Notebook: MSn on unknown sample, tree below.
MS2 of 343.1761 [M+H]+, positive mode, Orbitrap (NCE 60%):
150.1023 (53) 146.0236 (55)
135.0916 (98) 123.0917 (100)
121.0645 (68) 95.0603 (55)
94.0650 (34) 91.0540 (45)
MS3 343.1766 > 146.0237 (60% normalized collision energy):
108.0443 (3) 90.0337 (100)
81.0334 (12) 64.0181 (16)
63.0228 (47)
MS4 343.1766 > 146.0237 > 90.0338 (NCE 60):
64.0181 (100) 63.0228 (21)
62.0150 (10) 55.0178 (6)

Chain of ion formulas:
C18H23N4O3+ -(C10H19N3O)-> C8H4NO2+ -(C2O2)-> C6H4N+
{"formula": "C18H22N4O3", "smiles": "CCOC(=O)c1ccc(NC(=O)N2CCC(c3cnn(C)c3)C2)cc1"}
